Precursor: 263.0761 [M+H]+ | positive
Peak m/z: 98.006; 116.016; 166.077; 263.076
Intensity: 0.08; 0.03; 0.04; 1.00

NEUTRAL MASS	262.0688
CANDIDATE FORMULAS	C12H11FN4S (-0.1 ppm), C10H13F2N2O2P (+2.1 ppm), C7H14F3N2O3P (-2.3 ppm); 14 CHNOPSFCl formulas within 5 ppm
FORMULA	C12H11FN4S
PRECURSOR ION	C12H12FN4S+
NAME	4-fluoro-1-methyl-N-[(1,3-thiazol-4-yl)methyl]-1H-1,3-benzodiazol-2-amine
SMILES	Cn1c(NCc2cscn2)nc2c(F)cccc21
INSTRUMENT	Orbitrap ID-X
COLLISION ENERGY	NCE 20
